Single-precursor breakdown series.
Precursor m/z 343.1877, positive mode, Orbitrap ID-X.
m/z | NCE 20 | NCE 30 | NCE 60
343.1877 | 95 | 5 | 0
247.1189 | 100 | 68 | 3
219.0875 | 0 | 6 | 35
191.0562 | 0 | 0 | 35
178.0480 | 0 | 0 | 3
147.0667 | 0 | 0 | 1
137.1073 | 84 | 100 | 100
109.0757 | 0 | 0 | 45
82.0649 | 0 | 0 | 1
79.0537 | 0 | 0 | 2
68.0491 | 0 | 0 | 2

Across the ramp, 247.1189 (C12H15N4O2+) is the base peak at the low end and 137.1073 (C8H13N2+) at the high end.
ADDUCT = [M+H]+
FORMULA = C17H22N6O2
SMILES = CCn1c(NCCCn2nc(C)cc2C)nc2cc(C(=O)O)cnc21
NAME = 2-{[3-(3,5-dimethyl-1H-pyrazol-1-yl)propyl]amino}-3-ethyl-3H-imidazo[4,5-b]pyridine-6-carboxylic acid
